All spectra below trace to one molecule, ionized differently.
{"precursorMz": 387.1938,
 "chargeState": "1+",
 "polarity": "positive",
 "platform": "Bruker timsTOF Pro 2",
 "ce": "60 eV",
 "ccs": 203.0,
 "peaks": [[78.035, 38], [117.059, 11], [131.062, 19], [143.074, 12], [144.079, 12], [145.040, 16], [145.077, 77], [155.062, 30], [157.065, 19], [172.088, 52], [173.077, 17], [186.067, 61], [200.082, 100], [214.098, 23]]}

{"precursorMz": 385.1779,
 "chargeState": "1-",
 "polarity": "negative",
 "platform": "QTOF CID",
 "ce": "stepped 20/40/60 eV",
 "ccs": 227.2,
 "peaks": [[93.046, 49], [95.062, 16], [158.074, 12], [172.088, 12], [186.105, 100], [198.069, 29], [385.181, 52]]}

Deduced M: 386.1865 from 387.1938 as [M+H]+, 386.1852 from 385.1779 as [M-H]-.
formula	C22H22N6O
fragments	from the [M-H]- precursor, 198.069 C11H8N3O-; 186.105 C11H12N3-; 172.088 C10H10N3-; 95.062 C5H7N2-; 93.046 C5H5N2-
smiles	c1cccnc1-n1ncc(C(=O)Nc2cccc(-c3nccn3CC)c2)c1CC
